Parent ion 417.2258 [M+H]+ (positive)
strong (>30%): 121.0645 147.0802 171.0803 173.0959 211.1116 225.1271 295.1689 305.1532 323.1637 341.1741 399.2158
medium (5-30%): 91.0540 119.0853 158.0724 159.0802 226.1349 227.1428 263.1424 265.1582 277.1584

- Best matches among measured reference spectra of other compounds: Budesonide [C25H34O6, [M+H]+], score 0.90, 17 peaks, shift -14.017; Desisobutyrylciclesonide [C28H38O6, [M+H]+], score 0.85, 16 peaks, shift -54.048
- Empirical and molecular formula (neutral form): C24H32O6
- Compound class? Steroids and steroid derivatives / Hydroxysteroids
- Suggested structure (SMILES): CC1(C)OC2CC3C4CCC5=CC(=O)C=CC5(C)C4C(O)CC3(C)C2(C(=O)CO)O1
- Which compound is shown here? Desonide
- Instrument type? Orbitrap ID-X, MSn scans merged into one pseudo-MS2
- CE: NCE 15/20/30/40/60 merged
